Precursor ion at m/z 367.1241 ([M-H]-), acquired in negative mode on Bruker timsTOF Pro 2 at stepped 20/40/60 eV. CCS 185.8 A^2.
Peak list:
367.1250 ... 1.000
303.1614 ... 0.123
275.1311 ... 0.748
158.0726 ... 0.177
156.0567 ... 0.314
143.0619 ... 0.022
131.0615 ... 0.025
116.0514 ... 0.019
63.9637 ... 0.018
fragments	275.1311 C17H15N4-, 158.0726 C9H8N3-, 156.0567 C9H6N3-
formula	C19H20N4O2S
groups	aniline nitrogen, sulfonamide, benzene ring, pyrimidine
name	2-(3-{[(6-methylquinazolin-4-yl)amino]methyl}phenyl)-1lambda6,2-thiazolidine-1,1-dione
smiles	C1CCS(=O)(=O)N1c1cccc(CNc2ncnc3ccc(C)cc23)c1
